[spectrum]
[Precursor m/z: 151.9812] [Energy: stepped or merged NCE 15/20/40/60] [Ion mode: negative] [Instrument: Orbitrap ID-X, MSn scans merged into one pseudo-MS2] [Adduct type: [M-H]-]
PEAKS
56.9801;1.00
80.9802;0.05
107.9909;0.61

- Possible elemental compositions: C6H3NO2S (+0.2 ppm)
- Which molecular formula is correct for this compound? C6H3NO2S
- Number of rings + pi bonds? 6
- Can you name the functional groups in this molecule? carboxylic acid, nitrile, thiophene
- Resolved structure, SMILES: c1cc(C(=O)O)sc1C#N
